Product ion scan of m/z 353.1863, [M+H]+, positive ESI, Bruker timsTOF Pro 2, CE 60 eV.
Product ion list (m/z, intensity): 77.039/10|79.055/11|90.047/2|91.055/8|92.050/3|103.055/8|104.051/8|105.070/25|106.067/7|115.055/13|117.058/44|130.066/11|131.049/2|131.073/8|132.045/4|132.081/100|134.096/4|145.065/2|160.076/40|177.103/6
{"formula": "C21H24N2O3", "smiles": "COCC1(NC(=O)c2ccc(C3CC3)nc2C)COc2ccccc2C1"}
